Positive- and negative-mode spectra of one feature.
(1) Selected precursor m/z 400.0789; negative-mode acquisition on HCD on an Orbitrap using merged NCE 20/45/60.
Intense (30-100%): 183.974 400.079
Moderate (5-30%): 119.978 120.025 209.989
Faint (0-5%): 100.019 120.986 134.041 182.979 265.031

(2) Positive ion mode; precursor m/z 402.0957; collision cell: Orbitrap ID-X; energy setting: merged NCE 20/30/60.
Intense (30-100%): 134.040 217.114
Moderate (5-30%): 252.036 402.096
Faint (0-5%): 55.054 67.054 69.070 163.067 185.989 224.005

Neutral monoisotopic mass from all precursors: 401.0862 from 400.0789 as [M-H]-; 401.0884 from 402.0957 as [M+H]+.
Question: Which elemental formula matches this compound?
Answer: C19H17ClFN5S
Question: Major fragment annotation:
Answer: from the [M+H]+ precursor, 252.036 C11H11ClN3S+, 224.005 C9H7ClN3S+, 217.114 C13H14FN2+, 134.040 C8H5FN+, 55.054 C4H7+
Question: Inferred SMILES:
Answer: N#Cc1cc(CN2CCC(Nc3ncnc4sc(Cl)cc34)CC2)ccc1F
